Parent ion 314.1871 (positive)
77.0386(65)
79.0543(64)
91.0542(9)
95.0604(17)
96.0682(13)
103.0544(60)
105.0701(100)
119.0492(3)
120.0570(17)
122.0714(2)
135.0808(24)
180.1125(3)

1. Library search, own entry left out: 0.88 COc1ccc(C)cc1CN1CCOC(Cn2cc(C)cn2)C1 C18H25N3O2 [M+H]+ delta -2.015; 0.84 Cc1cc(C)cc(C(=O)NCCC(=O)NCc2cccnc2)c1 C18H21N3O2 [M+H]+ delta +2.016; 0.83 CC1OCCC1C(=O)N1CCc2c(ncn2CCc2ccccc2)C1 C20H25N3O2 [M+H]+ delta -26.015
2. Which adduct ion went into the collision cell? [M+H]+
3. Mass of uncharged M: 313.1790
4. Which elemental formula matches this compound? C18H23N3O2
5. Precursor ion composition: C18H24N3O2+
6. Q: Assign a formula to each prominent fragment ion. 135.0808 C9H11O+, 105.0701 C8H9+, 103.0544 C8H7+, 79.0543 C6H7+, 77.0386 C6H5+
7. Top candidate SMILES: c1cc(N2CCOCC2)cnc1NC(C)c1ccccc1OC
8. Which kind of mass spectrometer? Bruker timsTOF Pro 2
9. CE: 60 eV
10. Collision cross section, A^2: 178.3
